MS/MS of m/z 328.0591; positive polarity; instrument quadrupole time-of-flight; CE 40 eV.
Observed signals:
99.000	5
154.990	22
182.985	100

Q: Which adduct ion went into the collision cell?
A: [M+H]+
Q: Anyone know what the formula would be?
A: C14H14ClNO6
Q: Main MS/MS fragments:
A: 182.985 C8H4ClO3+, 154.990 C7H4ClO2+, 99.000 C5H4Cl+
Q: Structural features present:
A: carboxylic acid; amide; benzene ring; morpholine; aryl chloride
Q: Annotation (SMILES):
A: O=C(O)CC1CN(C(=O)c2cc(Cl)c3c(c2)OCO3)CCO1
